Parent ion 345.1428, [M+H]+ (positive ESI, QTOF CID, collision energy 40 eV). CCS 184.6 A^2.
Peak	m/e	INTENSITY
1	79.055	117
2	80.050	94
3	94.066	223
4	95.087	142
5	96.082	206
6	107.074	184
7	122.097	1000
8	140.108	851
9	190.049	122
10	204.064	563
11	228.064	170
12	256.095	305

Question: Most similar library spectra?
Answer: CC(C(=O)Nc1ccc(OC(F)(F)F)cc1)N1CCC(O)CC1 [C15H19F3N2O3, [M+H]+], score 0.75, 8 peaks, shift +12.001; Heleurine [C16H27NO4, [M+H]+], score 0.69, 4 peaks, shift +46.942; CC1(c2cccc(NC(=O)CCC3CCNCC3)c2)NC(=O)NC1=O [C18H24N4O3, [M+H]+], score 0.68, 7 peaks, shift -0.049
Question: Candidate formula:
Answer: C16H19F3N2O3
Question: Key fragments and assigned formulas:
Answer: 204.064 C9H9F3NO+, 140.108 C8H14NO+, 96.082 C6H10N+
Question: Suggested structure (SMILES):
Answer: CC(C(=O)Nc1ccc(OC(F)(F)F)cc1)N1CC(O)C2(CC2)C1
